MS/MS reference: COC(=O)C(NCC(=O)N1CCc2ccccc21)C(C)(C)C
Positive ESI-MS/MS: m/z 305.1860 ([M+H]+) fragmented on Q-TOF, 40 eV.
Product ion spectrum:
MZ  Int.  ion
69.0703  7  C5H9+
98.0966  100  C6H12N+
100.1123  7  C6H14N+
118.0652  2  C8H8N+
120.0811  41  C8H10N+
130.1228  61  C7H16NO+
132.0813  4  C9H10N+
177.1025  7  C10H13N2O+
188.1434  3
245.1645  17  C15H21N2O+
